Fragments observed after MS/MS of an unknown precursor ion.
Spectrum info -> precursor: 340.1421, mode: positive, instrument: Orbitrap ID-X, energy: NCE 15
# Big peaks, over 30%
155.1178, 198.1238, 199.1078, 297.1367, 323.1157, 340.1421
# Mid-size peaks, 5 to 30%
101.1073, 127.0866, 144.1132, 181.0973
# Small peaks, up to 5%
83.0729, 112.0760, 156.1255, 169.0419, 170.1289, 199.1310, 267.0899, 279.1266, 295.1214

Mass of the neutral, [M+H]+ basis: 340.1421 - 1.0073 = 339.1348 Da
23 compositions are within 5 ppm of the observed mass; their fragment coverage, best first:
C16H22ClN3O3 -0.4 ppm, 100%
C11H19F2N5O5 -1.8 ppm, 100%
C15H22N3O4P +0.1 ppm, 98%
Coverage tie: C16H22ClN3O3 and C11H19F2N5O5. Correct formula C16H22ClN3O3, mass error -0.4 ppm, RDBE 7.
Consistent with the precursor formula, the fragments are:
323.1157 C16H20ClN2O3+, loss of ammonia (H3N)
297.1367 C15H22ClN2O2+, loss of isocyanic acid (CHNO)
199.1078 C9H15N2O3+, loss of C7H8ClN
198.1238 C9H16N3O2+, loss of C7H7ClO
181.0973 C9H13N2O2+, loss of C7H10ClNO
155.1178 C8H15N2O+, loss of C8H8ClNO2
144.1132 C6H14N3O+, loss of C10H9ClO2
127.0866 C6H11N2O+, loss of C10H12ClNO2
101.1073 C5H13N2+, loss of C11H10ClNO3
Which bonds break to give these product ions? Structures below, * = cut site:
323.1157 *C(=O)N1CCCN(C(=O)C(C)Oc2ccc(Cl)cc2C)CC1
297.1367 *N1CCCN(C(=O)C(C)Oc2ccc(Cl)cc2C)CC1
199.1078 *OC(C)C(=O)N1CCCN(C(*)=O)CC1
198.1238 *C(C)C(=O)N1CCCN(C(N)=O)CC1
Confirmed: O=C(N)N1CCCN(C(=O)C(C)Oc2ccc(Cl)cc2C)CC1 (C16H22ClN3O3).
